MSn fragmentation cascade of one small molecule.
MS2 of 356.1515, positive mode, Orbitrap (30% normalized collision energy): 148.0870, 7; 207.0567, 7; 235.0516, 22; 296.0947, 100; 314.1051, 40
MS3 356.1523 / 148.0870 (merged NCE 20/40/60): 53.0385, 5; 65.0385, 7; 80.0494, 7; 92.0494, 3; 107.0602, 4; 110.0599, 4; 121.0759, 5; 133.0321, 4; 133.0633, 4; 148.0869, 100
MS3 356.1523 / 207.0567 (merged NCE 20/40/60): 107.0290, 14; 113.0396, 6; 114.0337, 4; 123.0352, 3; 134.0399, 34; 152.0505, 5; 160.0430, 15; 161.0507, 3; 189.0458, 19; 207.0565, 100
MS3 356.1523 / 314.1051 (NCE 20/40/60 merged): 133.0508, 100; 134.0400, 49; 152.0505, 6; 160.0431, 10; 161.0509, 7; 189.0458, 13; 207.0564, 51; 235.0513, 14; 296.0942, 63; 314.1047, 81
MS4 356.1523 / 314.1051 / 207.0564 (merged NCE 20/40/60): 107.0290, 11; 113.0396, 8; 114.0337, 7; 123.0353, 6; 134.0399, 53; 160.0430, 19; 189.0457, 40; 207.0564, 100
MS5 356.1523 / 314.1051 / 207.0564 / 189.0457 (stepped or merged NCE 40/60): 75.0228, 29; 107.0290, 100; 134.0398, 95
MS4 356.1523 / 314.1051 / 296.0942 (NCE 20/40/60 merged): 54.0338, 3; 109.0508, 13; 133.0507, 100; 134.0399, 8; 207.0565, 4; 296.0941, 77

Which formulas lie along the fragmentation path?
C18H19FN5O2+, minus C10H9FN2O2 gives C8H10N3+
C18H19FN5O2+, minus C3H6 gives C15H13FN5O2+, minus H2O gives C15H11FN5O+
- What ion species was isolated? [M+H]+
- What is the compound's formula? C18H18FN5O2
- Putative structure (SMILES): CC(C)N(C(=O)c1nn(-c2ccc(F)cc2)ccc1=O)c1cnn(C)c1
